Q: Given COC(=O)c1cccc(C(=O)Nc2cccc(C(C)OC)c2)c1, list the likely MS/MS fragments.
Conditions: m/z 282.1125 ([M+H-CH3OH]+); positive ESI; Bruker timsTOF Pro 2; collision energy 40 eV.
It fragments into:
75.023=8 (C6H3+)
77.039=11 (C6H5+)
103.018=26 (C7H3O+)
107.050=7 (C7H7O+)
119.013=6 (C7H3O2+)
120.021=15 (C7H4O2+)
135.044=100 (C8H7O2+)
163.039=72 (C9H7O3+)
